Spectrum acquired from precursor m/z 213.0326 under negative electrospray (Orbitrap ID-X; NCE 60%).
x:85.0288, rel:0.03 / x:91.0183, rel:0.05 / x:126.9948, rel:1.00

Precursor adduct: [M-H]-
Which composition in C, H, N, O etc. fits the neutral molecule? C10H11ClO3
Label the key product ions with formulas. 91.0183 C6H3O-
Class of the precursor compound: Phenoxyacetic acid derivatives
Any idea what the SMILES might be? CC(C)(Oc1ccc(Cl)cc1)C(=O)O
Exam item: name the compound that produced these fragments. clofibric acid
